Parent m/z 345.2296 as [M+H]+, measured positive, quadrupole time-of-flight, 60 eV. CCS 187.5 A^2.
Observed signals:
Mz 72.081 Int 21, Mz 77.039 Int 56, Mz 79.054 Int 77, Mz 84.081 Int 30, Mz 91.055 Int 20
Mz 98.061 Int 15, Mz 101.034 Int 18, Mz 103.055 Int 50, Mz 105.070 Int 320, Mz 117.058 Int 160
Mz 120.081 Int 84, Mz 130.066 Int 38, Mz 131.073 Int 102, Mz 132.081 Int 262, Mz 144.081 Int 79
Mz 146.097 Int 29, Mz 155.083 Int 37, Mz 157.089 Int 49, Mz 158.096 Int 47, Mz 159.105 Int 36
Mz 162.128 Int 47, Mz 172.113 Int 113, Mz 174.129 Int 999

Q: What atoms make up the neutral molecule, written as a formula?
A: C19H28N4O2
Q: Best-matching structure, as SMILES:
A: Cc1ccc(CNC(=O)NCC(=O)N2CCCC2)c(N2CCCC2)c1
